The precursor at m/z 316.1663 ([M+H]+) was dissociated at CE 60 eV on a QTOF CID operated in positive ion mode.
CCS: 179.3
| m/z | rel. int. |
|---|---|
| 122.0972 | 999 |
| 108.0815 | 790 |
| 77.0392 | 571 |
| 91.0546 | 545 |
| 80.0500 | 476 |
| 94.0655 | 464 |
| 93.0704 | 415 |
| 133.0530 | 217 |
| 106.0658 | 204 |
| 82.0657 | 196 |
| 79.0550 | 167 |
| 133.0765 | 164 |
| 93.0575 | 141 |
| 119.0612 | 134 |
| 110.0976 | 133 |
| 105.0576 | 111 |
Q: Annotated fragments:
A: 133.0530 C8H7NO+; 122.0972 C8H12N+; 108.0815 C7H10N+; 94.0655 C6H8N+; 93.0704 C7H9+; 91.0546 C7H7+; 80.0500 C5H6N+; 77.0392 C6H5+
Q: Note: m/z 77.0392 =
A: C6H5+
Q: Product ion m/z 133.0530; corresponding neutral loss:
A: C9H15N2O2
Q: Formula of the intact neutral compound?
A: C17H21N3O3
Q: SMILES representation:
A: O=C1CN(C(=O)CN2CCC(O)(C3CC3)C2)c2ccccc2N1
